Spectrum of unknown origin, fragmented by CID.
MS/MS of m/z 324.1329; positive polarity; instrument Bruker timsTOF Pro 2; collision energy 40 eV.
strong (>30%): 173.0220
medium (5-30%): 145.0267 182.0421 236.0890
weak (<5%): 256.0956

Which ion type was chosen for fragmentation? [M+H]+. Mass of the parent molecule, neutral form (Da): 323.1245. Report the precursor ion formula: C16H17F3N3O+. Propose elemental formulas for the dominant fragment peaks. 236.0890 C13H12F2NO+; 182.0421 C9H6F2NO+; 173.0220 C8H4F3O+; 145.0267 C7H4F3+. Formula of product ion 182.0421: C9H6F2NO+. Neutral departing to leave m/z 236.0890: C3H5FN2. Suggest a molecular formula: C16H16F3N3O. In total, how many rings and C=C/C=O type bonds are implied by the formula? 9. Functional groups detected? amide, benzene ring, piperidine, pyrazole, trifluoromethyl. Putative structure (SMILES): O=C(c1ccccc1C(F)(F)F)N1CCCC(n2cccn2)C1.
